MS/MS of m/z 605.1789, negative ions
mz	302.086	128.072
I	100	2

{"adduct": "[2M-H]-", "formula": "C16H17NO3S", "smiles": "c1ccc2scc(CC(=O)N3CCC(C(=O)O)CC3)c2c1", "instrument": "Bruker timsTOF Pro 2", "collision_energy": "20 eV", "ccs": "243.5"}
